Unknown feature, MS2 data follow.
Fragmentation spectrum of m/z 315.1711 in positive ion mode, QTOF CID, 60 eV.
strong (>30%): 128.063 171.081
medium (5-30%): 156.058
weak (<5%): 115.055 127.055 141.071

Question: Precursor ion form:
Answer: [M+H]+
Question: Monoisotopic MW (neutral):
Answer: 314.1630
Question: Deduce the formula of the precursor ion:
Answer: C18H23N2O3+
Question: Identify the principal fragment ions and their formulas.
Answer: 171.081 C12H11O+, 156.058 C11H8O+, 141.071 C11H9+, 128.063 C10H8+
Question: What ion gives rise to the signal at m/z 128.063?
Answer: C10H8+
Question: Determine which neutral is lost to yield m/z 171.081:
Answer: C6H12N2O2
Question: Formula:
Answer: C18H22N2O3
Question: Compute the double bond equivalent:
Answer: 9
Question: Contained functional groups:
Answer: amide, methoxy, tertiary amine, benzene ring, pyrrolidine
Question: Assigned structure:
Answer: COc1ccc2cc(CN3CC(OC)CC3C(N)=O)ccc2c1
